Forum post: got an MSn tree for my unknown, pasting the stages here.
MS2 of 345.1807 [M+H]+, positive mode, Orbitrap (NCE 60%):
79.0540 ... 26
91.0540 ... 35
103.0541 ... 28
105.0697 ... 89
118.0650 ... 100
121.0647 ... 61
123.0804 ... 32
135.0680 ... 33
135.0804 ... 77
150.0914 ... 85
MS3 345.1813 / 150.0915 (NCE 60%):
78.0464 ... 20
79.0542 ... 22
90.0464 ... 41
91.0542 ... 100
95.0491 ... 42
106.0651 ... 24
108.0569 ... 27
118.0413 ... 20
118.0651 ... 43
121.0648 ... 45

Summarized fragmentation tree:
C19H25N2O4+, minus C10H13NO3 gives C9H12NO+
What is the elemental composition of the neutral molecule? C19H24N2O4. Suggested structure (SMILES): COc1cccc(C(O)CNC(=O)NC(C)c2cccc(OC)c2)c1.
